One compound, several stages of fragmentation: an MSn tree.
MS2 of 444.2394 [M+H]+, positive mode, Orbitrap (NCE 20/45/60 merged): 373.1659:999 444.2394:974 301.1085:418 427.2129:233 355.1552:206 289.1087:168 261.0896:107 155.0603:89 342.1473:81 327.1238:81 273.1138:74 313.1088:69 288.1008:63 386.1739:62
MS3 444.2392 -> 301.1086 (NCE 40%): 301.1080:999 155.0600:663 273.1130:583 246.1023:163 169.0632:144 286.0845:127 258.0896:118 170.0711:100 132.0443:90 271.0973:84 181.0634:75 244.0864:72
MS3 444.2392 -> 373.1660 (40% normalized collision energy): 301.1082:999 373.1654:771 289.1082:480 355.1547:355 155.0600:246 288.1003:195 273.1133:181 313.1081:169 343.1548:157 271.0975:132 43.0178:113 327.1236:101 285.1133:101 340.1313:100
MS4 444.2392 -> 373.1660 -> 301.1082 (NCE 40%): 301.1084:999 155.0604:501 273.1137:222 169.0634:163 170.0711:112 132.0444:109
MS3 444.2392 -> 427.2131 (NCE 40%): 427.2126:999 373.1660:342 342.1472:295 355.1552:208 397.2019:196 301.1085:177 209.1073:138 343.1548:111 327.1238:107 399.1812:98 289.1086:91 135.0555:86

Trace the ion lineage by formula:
C26H30N5O2+ -(C8H17NO)-> C18H13N4O+
C26H30N5O2+ -(C4H9N)-> C22H21N4O2+ -(C4H8O)-> C18H13N4O+
C26H30N5O2+ -(H3N)-> C26H27N4O2+
Question: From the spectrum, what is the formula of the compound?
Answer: C26H29N5O2
Question: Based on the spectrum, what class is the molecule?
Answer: Organoheterocyclic compounds > Quinolines and derivatives > Aminoquinolines and derivatives
Question: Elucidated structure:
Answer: c1(OCC2(C)COC2)ccc2c(c1)ncn2-c1ccc2cccc(N3CCC(N)CC3)c2n1
Question: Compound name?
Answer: Crenolanib
